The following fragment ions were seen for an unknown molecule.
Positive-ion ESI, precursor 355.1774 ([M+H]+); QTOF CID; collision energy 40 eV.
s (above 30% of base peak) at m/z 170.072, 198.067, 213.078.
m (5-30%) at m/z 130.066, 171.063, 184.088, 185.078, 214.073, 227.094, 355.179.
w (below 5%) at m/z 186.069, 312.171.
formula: C19H22N4O3
smiles: CC(C)(C)CC(O)Cc1nc(-c2ccc(Oc3ncccn3)cc2)no1
